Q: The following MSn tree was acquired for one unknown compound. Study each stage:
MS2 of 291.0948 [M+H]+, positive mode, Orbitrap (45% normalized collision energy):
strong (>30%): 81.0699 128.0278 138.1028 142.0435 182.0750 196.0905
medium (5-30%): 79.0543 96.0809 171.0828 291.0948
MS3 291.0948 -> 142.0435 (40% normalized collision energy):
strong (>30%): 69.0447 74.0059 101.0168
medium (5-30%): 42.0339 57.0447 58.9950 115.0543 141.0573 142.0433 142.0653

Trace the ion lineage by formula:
C10H19N4O2S2+ -(C5H11NO2S)-> C5H8N3S+
Top-ranked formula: C10H18N4O2S2. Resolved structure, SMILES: Cc1nsc(N2CCCCC2CNS(C)(=O)=O)n1.
